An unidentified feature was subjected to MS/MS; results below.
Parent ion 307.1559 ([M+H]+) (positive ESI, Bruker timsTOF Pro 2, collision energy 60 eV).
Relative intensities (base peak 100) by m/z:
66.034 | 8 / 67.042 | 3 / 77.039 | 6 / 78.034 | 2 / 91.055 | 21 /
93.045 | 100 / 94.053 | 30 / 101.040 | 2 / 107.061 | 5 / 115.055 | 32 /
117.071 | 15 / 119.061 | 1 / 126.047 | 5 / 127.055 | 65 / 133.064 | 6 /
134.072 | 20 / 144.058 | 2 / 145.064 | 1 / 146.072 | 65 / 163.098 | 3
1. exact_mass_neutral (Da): 306.1481
2. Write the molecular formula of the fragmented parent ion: C18H19N4O+
3. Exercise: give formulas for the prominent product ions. 146.072 C8H8N3+; 134.072 C7H8N3+; 133.064 C9H9O+; 127.055 C10H7+; 117.071 C9H9+; 115.055 C9H7+; 91.055 C7H7+; 66.034 C4H4N+
4. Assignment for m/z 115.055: C9H7+
5. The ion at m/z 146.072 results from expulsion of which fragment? C10H11NO
6. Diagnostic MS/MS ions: 91.055 = benzyl/tropylium; 77.039 = phenyl
7. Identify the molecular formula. C18H18N4O
8. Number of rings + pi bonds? 12
9. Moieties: amide, benzene ring, pyridine
10. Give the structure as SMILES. O=C(NCCc1nnc2ccccn12)C1CC1c1ccccc1
